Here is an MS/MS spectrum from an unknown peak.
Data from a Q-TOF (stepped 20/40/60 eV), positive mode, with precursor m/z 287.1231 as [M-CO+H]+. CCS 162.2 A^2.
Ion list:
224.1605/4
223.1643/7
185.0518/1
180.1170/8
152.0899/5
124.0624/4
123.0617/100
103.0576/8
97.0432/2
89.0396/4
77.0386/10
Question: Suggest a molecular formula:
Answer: C14H19FN2O3S
Question: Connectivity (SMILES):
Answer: CCC1C(=O)NCCN1S(=O)(=O)Cc1ccc(C)cc1F
Question: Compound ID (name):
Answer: 3-ethyl-4-[(2-fluoro-4-methylphenyl)methanesulfonyl]piperazin-2-one
